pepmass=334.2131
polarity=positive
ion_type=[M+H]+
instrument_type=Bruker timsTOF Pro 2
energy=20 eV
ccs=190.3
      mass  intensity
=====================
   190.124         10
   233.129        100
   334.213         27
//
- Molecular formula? C18H27N3O3
- Major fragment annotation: 233.129 C13H17N2O2+; 190.124 C12H16NO+
- Structure, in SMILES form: COc1cccc(N2CCCC(NC(=O)N3CCOCC3C)C2)c1
